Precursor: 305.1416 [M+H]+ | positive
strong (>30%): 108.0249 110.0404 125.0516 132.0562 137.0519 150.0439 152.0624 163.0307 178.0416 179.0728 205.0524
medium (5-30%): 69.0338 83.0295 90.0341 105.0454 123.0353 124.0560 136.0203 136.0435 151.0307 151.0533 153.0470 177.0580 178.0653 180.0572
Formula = C15H17FN4O2
Fragments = 205.0524 C9H6FN4O+, 179.0728 C8H8FN4+, 110.0404 C6H5FN+, 108.0249 C6H3FN+, 90.0341 C6H4N+
Smiles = c1(NC(=O)C2CCOC2CC)ccc(-c2nc[nH]n2)cc1F
Instrument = Bruker timsTOF Pro 2
Collision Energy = 60 eV
Ccs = 178.5
